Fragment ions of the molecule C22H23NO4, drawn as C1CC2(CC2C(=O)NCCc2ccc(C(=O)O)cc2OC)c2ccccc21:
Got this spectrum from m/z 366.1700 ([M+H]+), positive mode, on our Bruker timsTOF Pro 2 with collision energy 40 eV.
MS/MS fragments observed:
mass=79.0556;height=4[C6H7+] mass=103.0554;height=2[C8H7+] mass=105.0709;height=13[C8H9+] mass=115.0546;height=23[C9H7+] mass=127.0554;height=7[C10H7+] mass=128.0632;height=73[C10H8+] mass=133.0663;height=3[C9H9O+] mass=135.0808;height=3[C9H11O+] mass=141.0702;height=3[C11H9+] mass=143.0865;height=100[C11H11+] mass=149.0599;height=20[C9H9O2+] mass=151.0561;height=3[C12H7+] mass=151.0754;height=4[C9H11O2+] mass=153.0703;height=93[C12H9+] mass=161.0604;height=23[C10H9O2+] mass=171.0810;height=54[C12H11O+] mass=179.0712;height=34[C10H11O3+]
Collision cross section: 185.9
